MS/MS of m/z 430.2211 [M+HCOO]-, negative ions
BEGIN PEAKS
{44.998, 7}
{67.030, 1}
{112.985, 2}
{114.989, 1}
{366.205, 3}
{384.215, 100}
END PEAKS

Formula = C19H27N7O2
Fragments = 384.215 C19H26N7O2-; 366.205 C19H24N7O-
Smiles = c1nccn1C1CC(C(=O)NCC2CC(O)CN2c2cc(N(C)C)ncn2)C1
Instrument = Orbitrap ID-X
Collision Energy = 20% (normalized)
